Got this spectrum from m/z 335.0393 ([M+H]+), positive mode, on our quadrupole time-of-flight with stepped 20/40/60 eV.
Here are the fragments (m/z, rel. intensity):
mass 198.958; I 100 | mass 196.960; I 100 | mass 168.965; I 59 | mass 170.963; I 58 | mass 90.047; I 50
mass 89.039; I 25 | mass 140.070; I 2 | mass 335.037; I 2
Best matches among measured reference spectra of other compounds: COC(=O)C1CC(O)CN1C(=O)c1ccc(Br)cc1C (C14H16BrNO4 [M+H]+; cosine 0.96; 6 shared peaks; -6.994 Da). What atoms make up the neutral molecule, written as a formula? C15H15BrN2O2. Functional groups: amide, benzene ring, aryl bromide. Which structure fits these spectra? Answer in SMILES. Cc1noc(C2CC2)c1NC(=O)c1cccc(Br)c1C.
